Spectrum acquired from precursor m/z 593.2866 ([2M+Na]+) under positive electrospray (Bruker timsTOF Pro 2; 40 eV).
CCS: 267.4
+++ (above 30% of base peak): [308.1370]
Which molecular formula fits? C16H19N3O2
From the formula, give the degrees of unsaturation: 9
